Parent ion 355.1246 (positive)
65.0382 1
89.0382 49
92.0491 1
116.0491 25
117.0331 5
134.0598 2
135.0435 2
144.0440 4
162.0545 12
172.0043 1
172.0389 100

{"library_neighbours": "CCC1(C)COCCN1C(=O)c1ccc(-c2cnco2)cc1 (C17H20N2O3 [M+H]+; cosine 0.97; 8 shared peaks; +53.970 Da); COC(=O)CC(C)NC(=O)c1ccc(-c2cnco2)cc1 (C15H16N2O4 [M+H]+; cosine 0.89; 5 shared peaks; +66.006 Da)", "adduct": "[M+H]+", "formula": "C17H17F3N2O3", "groups": "amide, alcohol, benzene ring, trifluoromethyl", "smiles": "O=C(c1ccc(-c2cnco2)cc1)N1CCCC(O)(C(F)(F)F)CC1", "instrument": "Orbitrap ID-X", "collision_energy": "NCE 60%"}
